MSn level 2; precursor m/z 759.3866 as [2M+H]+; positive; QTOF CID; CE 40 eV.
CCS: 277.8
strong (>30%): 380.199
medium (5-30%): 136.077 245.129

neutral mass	379.1896
formula	C22H25N3O3
precursor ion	C44H51N6O6+
rdbe	12
smiles	COc1ccccc1N1CC(C(=O)N2CCN(c3ccccc3)CC2)CC1=O
name	1-(2-methoxyphenyl)-4-(4-phenylpiperazine-1-carbonyl)pyrrolidin-2-one
